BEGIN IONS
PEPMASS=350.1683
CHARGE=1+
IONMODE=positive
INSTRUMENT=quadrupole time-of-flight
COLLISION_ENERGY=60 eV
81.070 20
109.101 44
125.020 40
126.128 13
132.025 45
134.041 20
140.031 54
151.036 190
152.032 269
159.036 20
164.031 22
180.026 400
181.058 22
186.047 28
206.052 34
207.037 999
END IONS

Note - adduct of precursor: [M+H]+
Neutral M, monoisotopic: 349.1602
Precursor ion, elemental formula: C18H22F2N3O2+
For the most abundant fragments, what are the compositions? 207.037 C10H5F2N2O+; 206.052 C10H6F2N3+; 109.101 C8H13+
What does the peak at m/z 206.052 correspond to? C10H6F2N3+
m/z 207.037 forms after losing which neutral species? C8H17NO
Candidate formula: C18H21F2N3O2
Unsaturation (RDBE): 9
Substructure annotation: amide, benzene ring, pyrazole, aryl fluoride
Proposed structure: CC1(C)CC(NC(=O)c2c[nH]nc2-c2c(F)cccc2F)C(C)(C)O1
Substance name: 3-(2,6-difluorophenyl)-N-(2,2,5,5-tetramethyloxolan-3-yl)-1H-pyrazole-4-carboxamide
